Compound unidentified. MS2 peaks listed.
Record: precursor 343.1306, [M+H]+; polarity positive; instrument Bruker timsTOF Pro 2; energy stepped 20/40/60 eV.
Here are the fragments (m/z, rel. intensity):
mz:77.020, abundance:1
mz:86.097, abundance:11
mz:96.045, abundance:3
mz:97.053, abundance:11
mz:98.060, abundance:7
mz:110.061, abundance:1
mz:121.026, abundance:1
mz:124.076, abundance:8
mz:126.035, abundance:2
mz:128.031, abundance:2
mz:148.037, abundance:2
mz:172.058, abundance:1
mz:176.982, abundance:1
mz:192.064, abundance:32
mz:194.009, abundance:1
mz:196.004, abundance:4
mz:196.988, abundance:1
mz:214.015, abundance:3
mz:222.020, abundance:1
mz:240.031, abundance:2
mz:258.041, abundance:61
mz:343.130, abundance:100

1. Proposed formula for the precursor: C13H22F3N2O3S+
2. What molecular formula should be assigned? C13H21F3N2O3S
3. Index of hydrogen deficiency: 3
4. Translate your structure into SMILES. CCN(CCNC(=O)C1CS(=O)(=O)CC1C(F)(F)F)C1CC1
